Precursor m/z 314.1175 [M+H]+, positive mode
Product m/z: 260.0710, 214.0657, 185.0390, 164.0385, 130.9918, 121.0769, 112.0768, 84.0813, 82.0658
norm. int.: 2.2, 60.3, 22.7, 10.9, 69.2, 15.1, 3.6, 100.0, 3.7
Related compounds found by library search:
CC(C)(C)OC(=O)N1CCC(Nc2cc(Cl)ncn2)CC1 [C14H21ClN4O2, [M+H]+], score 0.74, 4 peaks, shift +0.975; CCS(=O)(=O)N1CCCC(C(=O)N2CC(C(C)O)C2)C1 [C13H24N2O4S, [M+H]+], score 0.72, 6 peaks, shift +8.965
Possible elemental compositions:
C13H19N3O4S (+1.9 ppm), C8H14F3N7O3 (-2.6 ppm), C9H18F2N5O3P (-4.2 ppm), C11H22ClFN3O2P (-6.4 ppm), C13H19F4NOS (-6.8 ppm); 46 CHNOPSFCl formulas within 10 ppm
Give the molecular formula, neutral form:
C13H19N3O4S
Which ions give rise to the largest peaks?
214.0657 C8H12N3O2S+; 185.0390 C7H9N2O2S+; 130.9918 C3H3N2O2S+; 121.0769 C7H9N2+; 84.0813 C5H10N+
What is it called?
(2S)-1-[(1-cyclobutyl-1H-pyrazol-4-yl)sulfonyl]-2-methylpyrrolidine-2-carboxylic acid
Q: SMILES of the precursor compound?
CC1(C(=O)O)CCCN1S(=O)(=O)c1cnn(C2CCC2)c1
MS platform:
Bruker timsTOF Pro 2
CE:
40 eV
CCS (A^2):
172.1
